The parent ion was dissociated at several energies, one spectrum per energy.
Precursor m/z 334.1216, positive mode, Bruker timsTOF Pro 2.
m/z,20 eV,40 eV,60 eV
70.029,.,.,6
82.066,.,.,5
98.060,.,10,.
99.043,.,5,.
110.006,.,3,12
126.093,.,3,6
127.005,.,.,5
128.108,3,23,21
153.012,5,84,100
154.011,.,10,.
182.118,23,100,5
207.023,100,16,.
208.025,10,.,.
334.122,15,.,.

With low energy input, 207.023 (C9H7N2O2S+) is the prominent product ion; with high energy input, 153.012 (C6H5N2OS+) is.
Identify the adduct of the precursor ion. [M+H]+. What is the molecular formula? C16H19N3O3S. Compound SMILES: c1cc2c(=O)n(CCC(=O)N3CCOC4CCCC43)cnc2s1.
